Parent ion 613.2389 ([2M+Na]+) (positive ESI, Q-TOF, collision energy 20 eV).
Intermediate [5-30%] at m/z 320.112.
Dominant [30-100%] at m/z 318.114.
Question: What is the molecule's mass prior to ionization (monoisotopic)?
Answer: 295.1242
Question: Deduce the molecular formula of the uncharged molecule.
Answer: C15H21NO3S
Question: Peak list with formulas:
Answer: 318.114 C15H21NNaO3S+
